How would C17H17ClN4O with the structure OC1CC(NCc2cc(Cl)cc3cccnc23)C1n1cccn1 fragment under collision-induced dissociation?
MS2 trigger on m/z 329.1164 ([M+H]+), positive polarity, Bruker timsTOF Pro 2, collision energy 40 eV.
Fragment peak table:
67.042 5 C4H5N+
111.055 9 C5H7N2O+
119.061 4 C7H7N2+
135.079 3
141.058 11 C10H7N+
176.027 100 C10H7ClN+
